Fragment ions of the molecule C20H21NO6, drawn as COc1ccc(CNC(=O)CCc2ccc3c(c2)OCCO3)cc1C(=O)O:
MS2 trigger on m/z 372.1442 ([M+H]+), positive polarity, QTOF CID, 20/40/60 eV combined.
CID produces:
STRONG at m/z 354.134 [C20H20NO5+],165.055 [C9H9O3+],133.029 [C8H5O2+].
MEDIUM at m/z 191.071 [C11H11O3+],164.071 [C9H10NO2+],149.060 [C9H9O2+],105.034 [C7H5O+],77.039 [C6H5+].
WEAK at m/z 372.144 [C20H22NO6+].
